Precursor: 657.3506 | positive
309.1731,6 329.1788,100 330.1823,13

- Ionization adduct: [2M+H]+
- Deduce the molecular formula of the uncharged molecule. C15H22F2N4O2
- The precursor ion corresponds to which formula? C30H45F4N8O4+
- Which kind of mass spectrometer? Bruker timsTOF Pro 2
- CE: 20 eV
- Collision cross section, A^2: 241.1
